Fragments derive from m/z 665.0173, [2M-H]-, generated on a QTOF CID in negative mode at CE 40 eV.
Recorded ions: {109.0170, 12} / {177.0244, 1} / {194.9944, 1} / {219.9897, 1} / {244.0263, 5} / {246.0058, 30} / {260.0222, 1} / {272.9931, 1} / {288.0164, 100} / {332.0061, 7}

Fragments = 332.0061 C15H10NO4S2-, 288.0164 C14H10NO2S2-, 244.0263 C13H10NS2-, 109.0170 C5H3NO2-
Formula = C15H11NO4S2
Rdbe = 11
Smiles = O=C(O)c1ccc(C(=O)NC(c2cccs2)c2cccs2)o1
